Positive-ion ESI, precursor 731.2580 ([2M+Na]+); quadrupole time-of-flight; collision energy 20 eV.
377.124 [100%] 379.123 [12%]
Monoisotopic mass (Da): 354.1346
Based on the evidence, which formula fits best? C17H23ClN2O4
